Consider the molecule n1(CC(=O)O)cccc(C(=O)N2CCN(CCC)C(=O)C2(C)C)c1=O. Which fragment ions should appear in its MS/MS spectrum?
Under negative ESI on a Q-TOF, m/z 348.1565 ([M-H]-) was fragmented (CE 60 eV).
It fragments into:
[106.029, 100] = C6H4NO-; [78.034, 79] = C5H4N-; [108.057, 73]; [108.045, 56] = C6H6NO-; [134.024, 34] = C7H4NO2-; [107.012, 21]; [105.047, 13] = C6H5N2-; [107.060, 13]
